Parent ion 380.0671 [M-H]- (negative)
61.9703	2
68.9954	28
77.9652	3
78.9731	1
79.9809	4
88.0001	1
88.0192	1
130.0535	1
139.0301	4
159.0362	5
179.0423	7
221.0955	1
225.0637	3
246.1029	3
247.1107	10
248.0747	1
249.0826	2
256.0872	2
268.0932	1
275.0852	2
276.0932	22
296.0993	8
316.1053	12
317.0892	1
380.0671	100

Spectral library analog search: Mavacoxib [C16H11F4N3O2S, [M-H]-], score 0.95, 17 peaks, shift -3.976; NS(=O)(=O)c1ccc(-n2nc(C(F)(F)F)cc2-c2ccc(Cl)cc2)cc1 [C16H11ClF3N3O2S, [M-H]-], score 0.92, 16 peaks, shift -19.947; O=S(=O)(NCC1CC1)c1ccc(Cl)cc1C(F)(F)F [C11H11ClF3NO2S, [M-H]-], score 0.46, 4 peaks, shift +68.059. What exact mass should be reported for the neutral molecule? 381.0759. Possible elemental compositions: C8H13F5N7O3P (+1.6 ppm), C17H14F3N3O2S (-4.0 ppm), C19H12FN3O5 (-4.5 ppm); 79 CHNOPSFCl formulas within 5 ppm. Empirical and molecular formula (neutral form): C17H14F3N3O2S. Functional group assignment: sulfonamide, benzene ring, pyrazole, trifluoromethyl. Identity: celecoxib. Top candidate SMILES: Cc1ccc(-c2cc(C(F)(F)F)nn2-c2ccc(S(N)(=O)=O)cc2)cc1. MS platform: Orbitrap ID-X, MSn scans merged into one pseudo-MS2. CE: merged NCE 20/40/45/60.
